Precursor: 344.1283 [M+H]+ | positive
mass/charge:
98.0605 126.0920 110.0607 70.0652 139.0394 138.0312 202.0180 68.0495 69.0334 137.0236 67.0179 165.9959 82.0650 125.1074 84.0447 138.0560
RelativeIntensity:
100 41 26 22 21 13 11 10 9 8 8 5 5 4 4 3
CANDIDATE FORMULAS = C9H16F3N7O4 (-1.6 ppm), C14H21N3O5S (+2.4 ppm), C12H23F2N3O2S2 (+3.1 ppm), C10H21N3O10 (-4.9 ppm), C14H22ClN5OS (-6.8 ppm); 68 CHNOPSFCl formulas within 10 ppm
FORMULA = C14H21N3O5S
FRAGMENTS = 126.0920 C7H12NO+; 110.0607 C6H8NO+; 98.0605 C5H8NO+
DIAGNOSTIC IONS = 70.0652 = pyrrolinium (proline/pyrrolidine immonium)
NAME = 2,5-dimethyl-N-[3-(2-oxopyrrolidin-1-yl)propyl]-4-sulfamoylfuran-3-carboxamide
SMILES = Cc1oc(C)c(S(N)(=O)=O)c1C(=O)NCCCN1CCCC1=O
INSTRUMENT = Bruker timsTOF Pro 2
COLLISION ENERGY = 60 eV
CCS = 176.2
